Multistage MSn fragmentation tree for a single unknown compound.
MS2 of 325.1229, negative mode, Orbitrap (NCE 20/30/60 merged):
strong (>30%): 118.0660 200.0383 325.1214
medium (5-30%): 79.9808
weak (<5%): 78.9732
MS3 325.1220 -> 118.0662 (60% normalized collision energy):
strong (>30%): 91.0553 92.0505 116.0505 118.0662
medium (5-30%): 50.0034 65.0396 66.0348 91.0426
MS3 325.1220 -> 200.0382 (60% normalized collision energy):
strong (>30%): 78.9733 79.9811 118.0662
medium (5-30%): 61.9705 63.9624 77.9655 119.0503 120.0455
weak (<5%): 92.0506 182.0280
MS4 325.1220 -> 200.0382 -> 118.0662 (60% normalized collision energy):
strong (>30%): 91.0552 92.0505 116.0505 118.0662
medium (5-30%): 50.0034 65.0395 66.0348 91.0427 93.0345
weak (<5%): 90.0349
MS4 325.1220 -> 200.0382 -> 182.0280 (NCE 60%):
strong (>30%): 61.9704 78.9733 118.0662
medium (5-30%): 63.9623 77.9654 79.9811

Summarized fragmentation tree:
C15H21N2O4S- -(C7H11NO)-> C8H10NO3S- -(H2O)-> C8H8NO2S-
1. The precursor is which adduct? [M-H]-
2. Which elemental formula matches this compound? C15H22N2O4S
3. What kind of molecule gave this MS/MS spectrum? Benzenoids > Benzene and substituted derivatives > Benzenesulfonamides
4. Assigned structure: O=S(=O)(NC(=O)NC1CCCCC1)c1ccc(C(C)O)cc1
5. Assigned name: Hydroxyhexamide
